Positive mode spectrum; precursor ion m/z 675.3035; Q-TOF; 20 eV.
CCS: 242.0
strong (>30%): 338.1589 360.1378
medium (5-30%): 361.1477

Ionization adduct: [2M+H]+
Mass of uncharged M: 337.1489
Empirical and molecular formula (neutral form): C18H21F2NO3
